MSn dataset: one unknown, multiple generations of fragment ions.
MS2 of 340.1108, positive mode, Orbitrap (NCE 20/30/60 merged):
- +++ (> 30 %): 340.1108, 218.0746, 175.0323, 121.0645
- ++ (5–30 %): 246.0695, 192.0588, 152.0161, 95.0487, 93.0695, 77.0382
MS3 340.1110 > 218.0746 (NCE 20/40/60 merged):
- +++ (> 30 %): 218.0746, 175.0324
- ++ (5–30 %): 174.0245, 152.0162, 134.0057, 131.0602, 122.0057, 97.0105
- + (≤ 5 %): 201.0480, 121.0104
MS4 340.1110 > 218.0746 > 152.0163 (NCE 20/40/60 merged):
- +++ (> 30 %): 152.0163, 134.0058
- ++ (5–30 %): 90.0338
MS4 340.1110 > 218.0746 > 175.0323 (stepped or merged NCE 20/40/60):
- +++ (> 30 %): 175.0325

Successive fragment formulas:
C18H18N3O2S+ -(C7H6O2)-> C11H12N3S+ -(C2H5N)-> C9H7N2S+
Adduct	[M+H]+
Formula	C18H17N3O2S
Smiles	CC(Oc1ccccc1)C(=O)NCc1nccnc1-c1ccsc1
